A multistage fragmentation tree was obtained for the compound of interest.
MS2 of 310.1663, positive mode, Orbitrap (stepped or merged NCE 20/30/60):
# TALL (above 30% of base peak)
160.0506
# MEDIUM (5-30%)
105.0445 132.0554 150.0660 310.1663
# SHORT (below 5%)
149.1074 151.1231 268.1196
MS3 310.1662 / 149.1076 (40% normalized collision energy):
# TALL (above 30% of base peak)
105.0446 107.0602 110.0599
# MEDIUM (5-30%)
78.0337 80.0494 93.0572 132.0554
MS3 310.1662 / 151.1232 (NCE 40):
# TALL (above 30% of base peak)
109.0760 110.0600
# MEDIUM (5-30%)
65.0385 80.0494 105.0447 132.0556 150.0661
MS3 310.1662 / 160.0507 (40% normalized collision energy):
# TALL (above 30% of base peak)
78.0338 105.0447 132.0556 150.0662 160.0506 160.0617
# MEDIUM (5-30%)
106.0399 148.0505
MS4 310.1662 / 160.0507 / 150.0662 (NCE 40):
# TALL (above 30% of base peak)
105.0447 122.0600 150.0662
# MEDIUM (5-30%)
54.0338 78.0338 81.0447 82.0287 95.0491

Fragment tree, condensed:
C17H20N5O+, minus C8H7N3O gives C9H13N2+
C17H20N5O+, minus C8H5N3O gives C9H15N2+
C17H20N5O+, minus C9H14N2 gives C8H6N3O+
Precursor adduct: [M+H]+
Identify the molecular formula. C17H19N5O
Structure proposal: Cc1[nH]nc2ncc(C(=O)N(Cc3ccccn3)C(C)C)cc12
